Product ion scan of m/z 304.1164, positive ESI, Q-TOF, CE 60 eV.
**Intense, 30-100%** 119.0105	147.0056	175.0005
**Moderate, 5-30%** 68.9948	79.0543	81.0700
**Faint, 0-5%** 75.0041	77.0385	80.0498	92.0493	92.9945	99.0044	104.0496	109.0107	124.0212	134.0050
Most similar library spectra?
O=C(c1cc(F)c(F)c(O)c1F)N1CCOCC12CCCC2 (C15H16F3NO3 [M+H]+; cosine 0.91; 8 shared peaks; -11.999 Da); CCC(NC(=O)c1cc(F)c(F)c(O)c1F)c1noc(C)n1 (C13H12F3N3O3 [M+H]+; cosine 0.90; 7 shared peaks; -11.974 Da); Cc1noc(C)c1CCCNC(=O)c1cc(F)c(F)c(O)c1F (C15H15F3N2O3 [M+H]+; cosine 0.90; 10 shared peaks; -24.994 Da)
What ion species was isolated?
[M+H]+
Possible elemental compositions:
C14H16F3NO3 (+3.0 ppm), C8H17F3N5O2P (+6.4 ppm), C17H13N5O (-9.5 ppm); 42 CHNOPSFCl formulas within 10 ppm
Which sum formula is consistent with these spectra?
C14H16F3NO3
Ion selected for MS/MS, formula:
C14H17F3NO3+
Peak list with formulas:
175.0005 C7H2F3O2+, 147.0056 C6H2F3O+, 119.0105 C5H2F3+, 104.0496 C7H6N+, 99.0044 C5HF2+, 81.0700 C6H9+, 79.0543 C6H7+, 77.0385 C6H5+
Anyone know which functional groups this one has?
amide, phenol, benzene ring, aryl fluoride
Connectivity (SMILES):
CN(CC1CCCCO1)C(=O)c1cc(F)c(F)c(O)c1F
Proper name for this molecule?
2,4,5-trifluoro-3-hydroxy-N-methyl-N-[(oxan-2-yl)methyl]benzamide
